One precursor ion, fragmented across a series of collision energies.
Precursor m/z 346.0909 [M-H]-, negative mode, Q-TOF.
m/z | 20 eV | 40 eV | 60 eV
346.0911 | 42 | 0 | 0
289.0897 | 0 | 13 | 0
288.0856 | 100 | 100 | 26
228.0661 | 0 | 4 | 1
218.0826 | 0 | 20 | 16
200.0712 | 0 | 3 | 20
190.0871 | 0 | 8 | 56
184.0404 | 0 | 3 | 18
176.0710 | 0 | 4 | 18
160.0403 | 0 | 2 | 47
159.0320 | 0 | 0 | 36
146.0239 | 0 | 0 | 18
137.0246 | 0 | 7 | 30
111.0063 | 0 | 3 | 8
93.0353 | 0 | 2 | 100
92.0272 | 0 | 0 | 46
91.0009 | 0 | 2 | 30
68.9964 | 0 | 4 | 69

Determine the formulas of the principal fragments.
288.0856 C13H13F3NO3-, 218.0826 C12H12NO3-, 200.0712 C12H10NO2-, 190.0871 C11H12NO2-, 184.0404 C11H6NO2-, 176.0710 C10H10NO2-, 160.0403 C9H6NO2-, 146.0239 C8H4NO2-
Q: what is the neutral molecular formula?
C15H16F3NO5
Annotated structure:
CC1CN(C(=O)c2cccc(OCC(=O)O)c2)CC(C(F)(F)F)O1
